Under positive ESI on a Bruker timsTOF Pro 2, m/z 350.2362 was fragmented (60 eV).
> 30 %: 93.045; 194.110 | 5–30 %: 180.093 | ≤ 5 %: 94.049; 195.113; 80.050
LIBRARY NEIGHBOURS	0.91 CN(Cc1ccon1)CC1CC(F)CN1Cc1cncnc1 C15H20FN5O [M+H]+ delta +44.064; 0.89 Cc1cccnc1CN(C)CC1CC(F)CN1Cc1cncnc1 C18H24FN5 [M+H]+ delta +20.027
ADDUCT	[M+H]+
CANDIDATE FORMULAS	C17H35NO4S (+0.7 ppm), C18H28FN5O (+3.2 ppm), C19H37Cl2N (-4.0 ppm); 15 CHNOPSFCl formulas within 10 ppm
FORMULA	C18H28FN5O
PRECURSOR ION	C18H29FN5O+
FRAGMENTS	194.110 C10H13FN3+, 180.093 C9H11FN3+
GROUPS	amide; tertiary amine; piperidine; pyrrolidine; pyrimidine
SMILES	CN(CC(=O)N1CCCCC1)CC1CC(F)CN1Cc1cncnc1
